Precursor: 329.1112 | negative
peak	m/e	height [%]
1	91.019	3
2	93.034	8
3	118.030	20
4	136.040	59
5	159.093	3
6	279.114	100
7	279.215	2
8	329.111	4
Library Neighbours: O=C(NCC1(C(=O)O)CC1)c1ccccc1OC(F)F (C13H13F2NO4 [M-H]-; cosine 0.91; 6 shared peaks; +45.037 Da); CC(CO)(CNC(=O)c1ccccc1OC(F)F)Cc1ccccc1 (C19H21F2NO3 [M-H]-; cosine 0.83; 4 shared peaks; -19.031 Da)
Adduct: [M-H]-
Neutral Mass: 330.1180
Candidate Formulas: C18H16F2N2O2 (+1.5 ppm), C15H17F3N2O3 (-2.0 ppm), C8H20ClFN8OS (+9.5 ppm); 65 CHNOPSFCl formulas within 10 ppm
Formula: C18H16F2N2O2
Precursor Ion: C18H15F2N2O2-
Fragments: 279.114 C17H15N2O2-, 136.040 C7H6NO2-, 118.030 C7H4NO-, 93.034 C6H5O-
Rdbe: 11
Smiles: O=C(NCCc1c[nH]c2ccccc12)c1ccccc1OC(F)F
Instrument: Bruker timsTOF Pro 2
Collision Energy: stepped 20/40/60 eV
Ccs: 170.7
